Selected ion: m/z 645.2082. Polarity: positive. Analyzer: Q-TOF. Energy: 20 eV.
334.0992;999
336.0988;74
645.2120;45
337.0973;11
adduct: [2M+Na]+
formula: C17H17N3OS
fragments: 334.0992 C17H17N3NaOS+
rdbe: 11
